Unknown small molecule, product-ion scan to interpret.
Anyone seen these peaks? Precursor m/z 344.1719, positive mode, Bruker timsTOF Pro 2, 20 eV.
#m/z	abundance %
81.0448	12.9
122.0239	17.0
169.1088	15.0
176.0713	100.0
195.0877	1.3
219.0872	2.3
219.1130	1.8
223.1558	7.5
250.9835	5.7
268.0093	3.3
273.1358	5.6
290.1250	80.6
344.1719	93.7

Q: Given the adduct [M+H]+, what is the neutral mass? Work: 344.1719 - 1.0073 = 343.1646 Da.
Even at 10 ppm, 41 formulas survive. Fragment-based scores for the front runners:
C17H21N5O3 +0.5 ppm, 96%
C12H22ClN9O +3.0 ppm, 96%
C11H22N9O2P +3.5 ppm, 96%
Parsimony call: C17H21N5O3 (+0.5 ppm, RDBE 10) beats C12H22ClN9O, which covers the fragments equally but needs more heteroatom kinds.
Explaining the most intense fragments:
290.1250 C13H16N5O3+, loss of C4H6
176.0713 C10H10NO2+, loss of C7H12N4O
169.1088 C7H13N4O+, loss of C10H9NO2
122.0239 C6H4NO2+, loss of C11H18N4O
81.0448 C4H5N2+, loss of C13H17N3O3
Structural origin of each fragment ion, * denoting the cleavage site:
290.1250 *Oc1ccc(C(=O)N2CCOC(c3nc(C)n[nH]3)C2)cn1
176.0713 *C(=O)c1ccc(OCC2CC2)nc1
169.1088 *N1CCOC(c2nc(C)n[nH]2)C1
122.0239 *Oc1ccc(C(*)=O)cn1
The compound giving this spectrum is 4-[6-(cyclopropylmethoxy)pyridine-3-carbonyl]-2-(3-methyl-1H-1,2,4-triazol-5-yl)morpholine, C17H21N5O3, SMILES Cc1n[nH]c(C2CN(C(=O)c3ccc(OCC4CC4)nc3)CCO2)n1.
